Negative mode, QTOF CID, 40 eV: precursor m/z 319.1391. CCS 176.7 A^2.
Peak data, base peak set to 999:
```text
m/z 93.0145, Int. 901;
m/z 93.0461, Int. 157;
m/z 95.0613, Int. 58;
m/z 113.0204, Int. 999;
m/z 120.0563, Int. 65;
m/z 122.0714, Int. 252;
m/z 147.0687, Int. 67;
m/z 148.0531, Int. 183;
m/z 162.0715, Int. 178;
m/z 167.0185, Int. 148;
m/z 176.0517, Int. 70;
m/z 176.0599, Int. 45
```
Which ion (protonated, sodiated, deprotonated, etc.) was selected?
[M-H]-
Which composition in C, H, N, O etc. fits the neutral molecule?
C16H18F2N4O
Count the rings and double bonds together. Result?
9
Which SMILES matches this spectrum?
CCC(NC(=O)NCc1ccnc(C)n1)c1cc(F)ccc1F
